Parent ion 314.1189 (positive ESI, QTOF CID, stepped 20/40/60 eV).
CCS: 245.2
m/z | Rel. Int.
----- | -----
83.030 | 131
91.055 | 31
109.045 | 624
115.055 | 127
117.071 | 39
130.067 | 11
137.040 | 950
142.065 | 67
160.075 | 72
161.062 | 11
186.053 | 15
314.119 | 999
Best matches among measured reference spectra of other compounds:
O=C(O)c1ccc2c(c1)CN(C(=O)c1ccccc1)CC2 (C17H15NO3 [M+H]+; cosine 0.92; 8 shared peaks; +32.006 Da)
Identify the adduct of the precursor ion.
[M+H]+
How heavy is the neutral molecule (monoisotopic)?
313.1114
Anyone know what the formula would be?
C18H16FNO3
What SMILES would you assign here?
O=C(O)c1ccc2c(c1)CCN(C(=O)c1ccc(CF)cc1)C2
